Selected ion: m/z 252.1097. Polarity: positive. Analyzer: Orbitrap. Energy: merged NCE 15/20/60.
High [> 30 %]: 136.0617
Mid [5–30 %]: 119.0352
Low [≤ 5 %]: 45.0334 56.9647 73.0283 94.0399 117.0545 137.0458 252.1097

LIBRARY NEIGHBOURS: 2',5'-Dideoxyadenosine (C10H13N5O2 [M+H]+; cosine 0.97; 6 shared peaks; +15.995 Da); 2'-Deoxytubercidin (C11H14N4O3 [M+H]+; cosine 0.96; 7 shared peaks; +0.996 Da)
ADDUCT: [M+H]+
CANDIDATE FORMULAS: C7H14FN5O4 (-2.2 ppm), C10H13N5O3 (+2.3 ppm), C8H15F2N5S (+3.2 ppm), C10H21NO2S2 (+4.2 ppm), C9H18ClN3O3 (-5.0 ppm); 6 CHNOPSFCl formulas within 5 ppm
FORMULA: C10H13N5O3
FRAGMENTS: 136.0617 C5H6N5+, 119.0352 C5H3N4+
CLASS: Nucleosides, nucleotides, and analogues > Purine nucleosides > Purine 2-deoxyribonucleosides
NP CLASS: Carbohydrates > Nucleosides > Purine nucleos(t)ides
NAME: 2'-deoxyadenosine
SMILES: Nc1ncnc2c1ncn2C1CC(O)C(CO)O1
